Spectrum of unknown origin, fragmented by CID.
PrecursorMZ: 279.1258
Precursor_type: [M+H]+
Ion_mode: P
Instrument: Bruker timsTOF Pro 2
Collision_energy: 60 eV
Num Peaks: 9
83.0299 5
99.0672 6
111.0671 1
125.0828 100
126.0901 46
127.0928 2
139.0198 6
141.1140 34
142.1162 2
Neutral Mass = 278.1179
Precursor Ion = C13H16FN4O2+
Fragments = 141.1140 C6H13N4+; 139.0198 C7H4FO2+; 99.0672 C3H7N4+; 83.0299 C5H4F+
Formula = C13H15FN4O2
Rdbe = 8
Groups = amide; phenol; benzene ring; aryl fluoride
Smiles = CC(C)c1nc(NC(=O)c2c(O)cccc2F)n(C)n1
